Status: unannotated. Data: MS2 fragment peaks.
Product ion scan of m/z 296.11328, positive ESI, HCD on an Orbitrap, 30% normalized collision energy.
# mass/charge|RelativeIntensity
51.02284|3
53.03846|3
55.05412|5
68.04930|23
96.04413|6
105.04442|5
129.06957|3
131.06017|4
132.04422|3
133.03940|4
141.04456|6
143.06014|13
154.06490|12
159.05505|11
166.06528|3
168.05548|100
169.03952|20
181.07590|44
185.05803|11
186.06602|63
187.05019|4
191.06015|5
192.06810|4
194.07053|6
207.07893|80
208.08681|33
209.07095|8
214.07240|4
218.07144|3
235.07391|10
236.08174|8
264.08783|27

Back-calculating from [M+H]+, 296.11328 - 1.0073 yields a neutral mass of 295.1060 Da.
Mass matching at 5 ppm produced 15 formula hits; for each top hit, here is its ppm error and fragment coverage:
C7H14F5N5O2 -2.6 ppm, 69%
C15H13N5O2 -3.1 ppm, 100%
C8H18F4N3O2P -4.3 ppm, 68%
We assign C15H13N5O2, which fits the MS/MS peaks best (-3.1 ppm; RDBE = 12).
Main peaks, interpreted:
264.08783 C14H10N5O+, loss of methanol (CH4O)
214.07240 C10H8N5O+, loss of C5H6O
55.05412 C4H7+, loss of C11H7N5O2
53.03846 C4H5+, loss of C11H9N5O2
51.02284 C4H3+, loss of C11H11N5O2
Substructure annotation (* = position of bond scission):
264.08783 *CC#CCn1cnc2c(nnn2-c2ccccc2)c1=O
214.07240 *n1cnc2c(nnn2-c2ccccc2)c1=O
55.05412 *CC#CC*
53.03846 *CC#CC*
The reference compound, COCC#CCn1cnc2c(nnn2-c2ccccc2)c1=O, has the formula C15H13N5O2.
